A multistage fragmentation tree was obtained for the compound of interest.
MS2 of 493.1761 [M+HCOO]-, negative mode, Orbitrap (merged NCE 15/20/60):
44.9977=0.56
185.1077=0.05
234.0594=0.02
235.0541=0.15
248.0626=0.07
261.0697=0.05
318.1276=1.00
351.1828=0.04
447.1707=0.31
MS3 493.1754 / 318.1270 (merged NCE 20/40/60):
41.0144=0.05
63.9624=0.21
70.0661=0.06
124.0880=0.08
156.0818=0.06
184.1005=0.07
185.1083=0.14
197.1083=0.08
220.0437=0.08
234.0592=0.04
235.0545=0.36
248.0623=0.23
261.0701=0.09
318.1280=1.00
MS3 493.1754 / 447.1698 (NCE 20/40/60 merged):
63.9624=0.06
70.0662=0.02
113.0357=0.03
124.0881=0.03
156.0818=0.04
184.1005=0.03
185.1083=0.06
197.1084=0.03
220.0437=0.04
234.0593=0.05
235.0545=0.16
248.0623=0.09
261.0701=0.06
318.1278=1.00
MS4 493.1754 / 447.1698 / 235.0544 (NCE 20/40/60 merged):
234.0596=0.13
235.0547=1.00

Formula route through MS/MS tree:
C22H29N4O7S-, minus C6H9NO5 gives C16H20N3O2S-
C22H29N4O7S-, minus CH2O2 gives C21H27N4O5S-, minus C10H16N2O3 gives C11H11N2O2S-
1. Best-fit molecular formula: C21H28N4O5S
2. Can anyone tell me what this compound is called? METHYL N-({4-[4-METHYL-5-(4-METHYLPHENYL)-1,1-DIOXIDO-3-ISOTHIAZOLYL]-1,4-DIAZEPAN-1-YL}CARBONYL)ALANINATE
3. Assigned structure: COC(=O)C(C)NC(=O)N1CCCN(C2=NS(=O)(=O)C(c3ccc(C)cc3)=C2C)CC1
